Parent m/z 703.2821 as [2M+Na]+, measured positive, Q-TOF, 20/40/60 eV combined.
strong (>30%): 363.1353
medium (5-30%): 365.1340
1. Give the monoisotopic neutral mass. 340.1457
2. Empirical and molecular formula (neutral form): C16H24N2O4S
3. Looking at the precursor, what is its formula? C32H48N4NaO8S2+
